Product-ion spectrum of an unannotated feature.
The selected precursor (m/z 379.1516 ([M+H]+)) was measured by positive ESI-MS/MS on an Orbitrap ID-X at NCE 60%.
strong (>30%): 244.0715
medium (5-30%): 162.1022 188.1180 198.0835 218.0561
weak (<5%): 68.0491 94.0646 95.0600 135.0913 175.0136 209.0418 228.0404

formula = C17H20F2N6S
smiles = CSc1nc(C(F)F)cc(N2CCN(c3ccnc(C4CC4)n3)CC2)n1
